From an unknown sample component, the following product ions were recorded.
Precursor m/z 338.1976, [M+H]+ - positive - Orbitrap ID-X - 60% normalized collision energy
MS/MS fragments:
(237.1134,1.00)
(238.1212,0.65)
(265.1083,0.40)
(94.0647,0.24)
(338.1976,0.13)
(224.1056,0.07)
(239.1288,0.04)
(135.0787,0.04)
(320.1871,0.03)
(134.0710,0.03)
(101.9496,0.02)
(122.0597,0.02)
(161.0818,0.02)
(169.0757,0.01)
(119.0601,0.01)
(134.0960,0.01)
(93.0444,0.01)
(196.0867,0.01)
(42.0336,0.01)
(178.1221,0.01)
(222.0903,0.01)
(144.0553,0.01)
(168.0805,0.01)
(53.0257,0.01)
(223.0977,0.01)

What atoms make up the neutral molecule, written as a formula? C19H23N5O
In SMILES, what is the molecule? n1c(-c2ccccc2)nc2nc(C)c(CC(=O)NCCCC)c(C)n12
Identity: N-BUTYL-2-{5,7-DIMETHYL-2-PHENYL-[1,2,4]TRIAZOLO[1,5-A]PYRIMIDIN-6-YL}ACETAMIDE
